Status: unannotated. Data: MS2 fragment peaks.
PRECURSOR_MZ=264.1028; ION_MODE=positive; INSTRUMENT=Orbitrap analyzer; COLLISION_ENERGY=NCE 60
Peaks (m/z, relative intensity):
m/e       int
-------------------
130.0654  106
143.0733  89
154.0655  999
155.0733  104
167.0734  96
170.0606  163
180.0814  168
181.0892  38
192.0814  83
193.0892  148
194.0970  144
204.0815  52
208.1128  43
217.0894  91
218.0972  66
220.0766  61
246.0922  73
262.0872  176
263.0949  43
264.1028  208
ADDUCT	[M+H]+
NEUTRAL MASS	263.0946
PRECURSOR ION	C17H14NO2+
FRAGMENTS	246.0922 C17H12NO+; 217.0894 C16H11N+; 155.0733 C11H9N+; 154.0655 C11H8N+; 130.0654 C9H8N+
NEUTRAL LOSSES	H2O (water) to 246.0922
FORMULA	C17H13NO2
RDBE	12
GROUPS	phenol, benzene ring, pyridine
NAME	RV01
SMILES	Oc1cc(O)cc(C=Cc2ccnc3ccccc23)c1
